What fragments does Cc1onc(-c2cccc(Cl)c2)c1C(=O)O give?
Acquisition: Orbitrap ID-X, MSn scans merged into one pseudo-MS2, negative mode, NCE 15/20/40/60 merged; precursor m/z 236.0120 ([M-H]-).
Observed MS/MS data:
Strong, 30-100%: 192.022
Medium, 5-30%: 44.998, 156.045, 236.012
